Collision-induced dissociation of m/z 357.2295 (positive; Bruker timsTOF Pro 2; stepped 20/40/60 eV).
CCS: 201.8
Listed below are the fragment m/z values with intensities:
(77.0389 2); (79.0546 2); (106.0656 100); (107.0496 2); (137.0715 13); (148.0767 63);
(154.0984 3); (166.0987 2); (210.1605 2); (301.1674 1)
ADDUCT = [M+H]+
FORMULA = C20H28N4O2
GROUPS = amide, benzene ring, pyrazole
SMILES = CC(=O)Nc1ccc(CNC(=O)c2cc(C(C)C)n(C(C)(C)C)n2)cc1
